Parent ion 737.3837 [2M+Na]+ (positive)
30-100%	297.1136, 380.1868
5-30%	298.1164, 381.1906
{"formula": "C19H24FN5O", "precursor_ion": "C38H48F2N10NaO2+", "groups": "amide, secondary amine, benzene ring, piperidine, pyrrolidine, aryl fluoride", "smiles": "CC1CCN(C(=O)c2cn(C3CCCNC3)nn2)C1c1cccc(F)c1", "name": "3-{4-[2-(3-fluorophenyl)-3-methylpyrrolidine-1-carbonyl]-1H-1,2,3-triazol-1-yl}piperidine", "instrument": "Bruker timsTOF Pro 2", "collision_energy": "60 eV", "ccs": "281.9"}
